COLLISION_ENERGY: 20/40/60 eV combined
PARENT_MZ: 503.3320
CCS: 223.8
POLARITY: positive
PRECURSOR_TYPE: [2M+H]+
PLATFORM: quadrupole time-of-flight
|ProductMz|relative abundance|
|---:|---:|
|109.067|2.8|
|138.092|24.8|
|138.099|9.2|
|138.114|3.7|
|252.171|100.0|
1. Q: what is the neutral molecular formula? C13H21N3O2
2. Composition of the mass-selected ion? C26H43N6O4+
3. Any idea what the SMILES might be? CC1C(=O)NCCN1C(=O)C1CC12CCNCC2
4. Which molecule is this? 4-{6-azaspiro[2.5]octane-1-carbonyl}-3-methylpiperazin-2-one
